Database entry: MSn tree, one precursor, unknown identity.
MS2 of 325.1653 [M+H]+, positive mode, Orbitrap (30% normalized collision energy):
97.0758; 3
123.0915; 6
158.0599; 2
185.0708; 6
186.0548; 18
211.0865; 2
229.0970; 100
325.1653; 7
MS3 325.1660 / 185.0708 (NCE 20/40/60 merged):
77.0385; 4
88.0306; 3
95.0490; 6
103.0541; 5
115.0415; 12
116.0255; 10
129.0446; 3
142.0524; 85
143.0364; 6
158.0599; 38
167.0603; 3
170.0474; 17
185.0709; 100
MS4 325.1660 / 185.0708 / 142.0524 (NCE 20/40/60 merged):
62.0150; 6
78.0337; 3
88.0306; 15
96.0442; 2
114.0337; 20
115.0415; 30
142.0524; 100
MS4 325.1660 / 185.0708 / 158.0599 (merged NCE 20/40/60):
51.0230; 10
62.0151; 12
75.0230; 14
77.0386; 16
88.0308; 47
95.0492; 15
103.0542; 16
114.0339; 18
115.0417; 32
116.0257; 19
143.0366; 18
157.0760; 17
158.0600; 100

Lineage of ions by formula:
C18H21N4O2+, minus C7H12N2O gives C11H9N2O+, minus C2H3O gives C9H6N2+
C18H21N4O2+, minus C7H12N2O gives C11H9N2O+, minus CHN gives C10H8NO+
1. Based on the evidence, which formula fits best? C18H20N4O2
2. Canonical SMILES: COc1ccc2nccc(C(=O)NCCn3nc(C)cc3C)c2c1
